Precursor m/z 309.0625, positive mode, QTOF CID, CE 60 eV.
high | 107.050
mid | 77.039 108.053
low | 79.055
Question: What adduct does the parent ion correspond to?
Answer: [M+H]+
Question: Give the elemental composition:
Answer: C13H10F2N4OS
Question: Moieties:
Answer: thioether, benzene ring, imidazole, pyrimidine
Question: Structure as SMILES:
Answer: FC(F)Oc1ccc(CSc2ncnc3[nH]cnc23)cc1
Question: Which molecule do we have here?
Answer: 6-({[4-(difluoromethoxy)phenyl]methyl}sulfanyl)-9H-purine
